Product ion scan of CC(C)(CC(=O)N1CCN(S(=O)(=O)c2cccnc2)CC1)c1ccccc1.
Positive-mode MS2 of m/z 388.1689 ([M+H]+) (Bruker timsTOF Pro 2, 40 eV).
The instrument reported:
high, > 30 %: m/z 119.0859, 228.0806
mid, 5–30 %: m/z 83.0606, 85.0761, 91.0544
low, ≤ 5 %: m/z 86.0839, 128.0168, 230.0780
